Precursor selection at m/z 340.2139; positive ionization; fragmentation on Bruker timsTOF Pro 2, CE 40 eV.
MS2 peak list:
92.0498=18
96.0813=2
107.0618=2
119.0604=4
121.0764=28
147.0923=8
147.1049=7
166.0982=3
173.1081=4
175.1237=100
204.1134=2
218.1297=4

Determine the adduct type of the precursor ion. [M+H]+
Mass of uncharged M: 339.2059
Main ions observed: 218.1297 C12H16N3O+; 175.1237 C11H15N2+; 173.1081 C11H13N2+; 147.1049 C10H13N+; 147.0923 C9H11N2+; 121.0764 C7H9N2+; 119.0604 C7H7N2+; 92.0498 C6H6N+
Loss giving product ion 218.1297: C7H10N2
Proposed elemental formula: C19H25N5O
Functional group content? amide; tertiary amine; aniline nitrogen; pyridine; piperidine
Candidate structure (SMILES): CN(C)c1ccnc(C(=O)NC2CCN(Cc3ccncc3)CC2)c1
